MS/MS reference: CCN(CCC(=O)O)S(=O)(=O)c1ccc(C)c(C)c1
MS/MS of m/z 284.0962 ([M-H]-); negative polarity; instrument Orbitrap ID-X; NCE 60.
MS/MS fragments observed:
(212.0748 29)(C10H14NO2S-) (184.0434 23)(C8H10NO2S-) (169.0325 18)(C8H9O2S-) (148.1129 7) (146.0972 23) (121.9914 3)(C2H4NO3S-) (121.0656 4) (120.0815 23) (108.0122 36)(C2H6NO2S-) (105.0706 3)(C8H9-) (64.9699 100)(HO2S-) (63.9620 55)(O2S-)
